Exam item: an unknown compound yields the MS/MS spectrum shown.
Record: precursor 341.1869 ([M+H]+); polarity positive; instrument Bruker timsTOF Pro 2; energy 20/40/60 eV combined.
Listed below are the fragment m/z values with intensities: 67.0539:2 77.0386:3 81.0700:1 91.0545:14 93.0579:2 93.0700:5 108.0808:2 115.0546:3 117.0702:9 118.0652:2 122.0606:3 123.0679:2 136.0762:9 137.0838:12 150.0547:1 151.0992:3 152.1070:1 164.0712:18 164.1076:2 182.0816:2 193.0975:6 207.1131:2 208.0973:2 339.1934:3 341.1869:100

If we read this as [M+H]+, the neutral should be 341.1869 - 1.0073 = 340.1796 Da.
Searched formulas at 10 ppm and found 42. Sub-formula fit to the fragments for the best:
C17H25FN2O4 -0.6 ppm, 97%
C13H24N8OS +0.7 ppm, 97%
C20H24N2O3 +2.7 ppm, 97%
C15H25ClN6O +5.3 ppm, 97%
Tied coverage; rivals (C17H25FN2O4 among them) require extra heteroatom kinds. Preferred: C20H24N2O3, +2.7 ppm, RDBE 10.
Main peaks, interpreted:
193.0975 C10H13N2O2+, loss of C10H12O
164.0712 C9H10NO2+, loss of C11H15NO
137.0838 C8H11NO+, loss of C12H14NO2
136.0762 C8H10NO+, loss of C12H15NO2
117.0702 C9H9+, loss of C11H16N2O3
93.0700 C7H9+, loss of C13H16N2O3
91.0545 C7H7+, loss of C13H18N2O3; benzyl/tropylium
What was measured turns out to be n1c(O)cc(C(=O)N2CCOC(Cc3ccccc3)C2)cc1C(C)C, i.e. C20H24N2O3.
